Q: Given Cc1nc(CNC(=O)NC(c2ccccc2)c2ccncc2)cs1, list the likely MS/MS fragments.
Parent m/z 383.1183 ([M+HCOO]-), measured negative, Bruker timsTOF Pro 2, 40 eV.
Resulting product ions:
Intense (30-100%):
127.034, 153.012
Moderate (5-30%):
78.035, 102.033, 209.073
CCS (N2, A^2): 197.8
